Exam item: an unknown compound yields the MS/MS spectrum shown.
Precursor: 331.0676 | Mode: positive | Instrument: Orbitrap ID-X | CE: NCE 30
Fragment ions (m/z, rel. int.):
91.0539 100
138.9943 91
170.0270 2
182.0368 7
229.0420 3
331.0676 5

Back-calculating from [M+H]+, 331.0676 - 1.0073 yields a neutral mass of 330.0603 Da.
52 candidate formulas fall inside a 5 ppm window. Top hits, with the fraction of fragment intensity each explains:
C12H12F2N4O3S +1.5 ppm, 100%
C17H15ClN2OS +2.9 ppm, 100%
C16H15N2O2PS +3.4 ppm, 100%
C17H9F3N2O2 -3.9 ppm, 100%
Both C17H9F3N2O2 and C17H15ClN2OS rationalize the MS/MS pattern to the same extent, and the correct formula is C17H15ClN2OS (+2.9 ppm, RDBE 11).
Working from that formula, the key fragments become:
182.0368 C9H9ClNO+, loss of C8H7NS
138.9943 C7H4ClO+, loss of C10H12N2S
91.0539 C7H7+, loss of C10H9ClN2OS; benzyl/tropylium
Each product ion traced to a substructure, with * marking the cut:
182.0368 *CCN(*)C(=O)c1ccccc1Cl
138.9943 *C(=O)c1ccccc1Cl
91.0539 *Cc1ccccc1
Assigned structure O=C(c1ccccc1Cl)N1CCN=C1SCc1ccccc1; molecular formula C17H15ClN2OS.
